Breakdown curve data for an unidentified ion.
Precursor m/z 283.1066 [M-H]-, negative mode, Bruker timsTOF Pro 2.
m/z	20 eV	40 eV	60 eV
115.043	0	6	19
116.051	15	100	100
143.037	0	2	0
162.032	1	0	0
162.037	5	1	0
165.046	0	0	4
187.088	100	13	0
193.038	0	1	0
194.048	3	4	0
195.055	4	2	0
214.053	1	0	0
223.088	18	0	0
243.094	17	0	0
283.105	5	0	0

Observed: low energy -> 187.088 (C11H11N2O-) base peak; high energy -> 116.051 (C8H6N-) base peak.
Q: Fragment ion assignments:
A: 243.094 C14H12FN2O-, 223.088 C14H11N2O-, 187.088 C11H11N2O-, 116.051 C8H6N-, 115.043 C8H5N-
Q: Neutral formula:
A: C14H15F3N2O
Q: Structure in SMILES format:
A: C(CN(CC)C(=O)c1cc2ccccc2[nH]1)C(F)(F)F
